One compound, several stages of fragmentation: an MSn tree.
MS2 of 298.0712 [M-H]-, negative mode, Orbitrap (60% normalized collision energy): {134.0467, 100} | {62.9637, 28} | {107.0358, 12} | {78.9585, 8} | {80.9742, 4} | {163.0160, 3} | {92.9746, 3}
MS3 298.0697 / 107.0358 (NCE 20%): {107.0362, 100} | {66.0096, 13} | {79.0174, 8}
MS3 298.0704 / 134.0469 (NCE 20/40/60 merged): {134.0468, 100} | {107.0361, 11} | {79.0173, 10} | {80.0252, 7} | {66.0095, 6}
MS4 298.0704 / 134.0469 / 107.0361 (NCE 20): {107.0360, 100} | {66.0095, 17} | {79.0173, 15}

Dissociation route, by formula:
C10H13N5O4P-, minus C5H9O4P gives C5H4N5-, minus CHN gives C4H3N4-
Question: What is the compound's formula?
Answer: C10H14N5O4P
Question: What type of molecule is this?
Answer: Imidazopyrimidines / Purines and purine derivatives
Question: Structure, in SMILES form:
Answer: Nc1ncc2ncn(CC3(OCP(=O)(O)O)CC3)c2n1
Question: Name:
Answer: Besifovir
